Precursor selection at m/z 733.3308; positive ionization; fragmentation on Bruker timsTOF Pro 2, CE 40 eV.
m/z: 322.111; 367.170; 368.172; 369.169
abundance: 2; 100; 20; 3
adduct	[2M+H]+
formula	C18H26N2O4S
smiles	CCNS(=O)(=O)c1ccc(CC(=O)N2CCC3(CCCOC3)C2)cc1
